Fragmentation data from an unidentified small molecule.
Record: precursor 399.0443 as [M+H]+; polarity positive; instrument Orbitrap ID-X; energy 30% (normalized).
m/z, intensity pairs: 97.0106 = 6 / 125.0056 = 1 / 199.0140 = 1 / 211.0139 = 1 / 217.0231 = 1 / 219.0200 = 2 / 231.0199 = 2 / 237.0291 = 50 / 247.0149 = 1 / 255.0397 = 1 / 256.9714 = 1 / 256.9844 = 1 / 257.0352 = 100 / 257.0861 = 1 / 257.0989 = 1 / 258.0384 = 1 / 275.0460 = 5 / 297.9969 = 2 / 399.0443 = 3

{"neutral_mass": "398.0371", "precursor_ion": "C17H14F3N2O2S2+", "fragments": "257.0352 C11H8F3N2S+; 237.0291 C11H7F2N2S+; 97.0106 C5H5S+", "formula": "C17H13F3N2O2S2", "rdbe": "11", "groups": "ester; aniline nitrogen; benzene ring; thiophene; thiazole; trifluoromethyl", "smiles": "c1ccc2sc(N3CC(OC(=O)Cc4cccs4)C3)nc2c1C(F)(F)F"}
